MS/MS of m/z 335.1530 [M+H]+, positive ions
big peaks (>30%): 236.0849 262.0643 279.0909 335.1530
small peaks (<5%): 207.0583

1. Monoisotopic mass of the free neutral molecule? 334.1463
2. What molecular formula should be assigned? C16H22N4O2S
3. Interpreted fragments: 279.0909 C12H15N4O2S+, 262.0643 C12H12N3O2S+, 236.0849 C11H14N3OS+
4. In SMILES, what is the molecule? C(C)(C)(C)NC(=O)N1CCCC(c2nnc(-c3ccsc3)o2)C1
5. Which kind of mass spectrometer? Orbitrap ID-X
6. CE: 20% (normalized)
